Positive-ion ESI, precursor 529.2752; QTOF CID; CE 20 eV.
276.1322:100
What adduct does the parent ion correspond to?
[2M+Na]+
Monoisotopic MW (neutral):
253.1426
Empirical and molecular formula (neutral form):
C12H19N3O3
What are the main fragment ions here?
276.1322 C12H19N3NaO3+
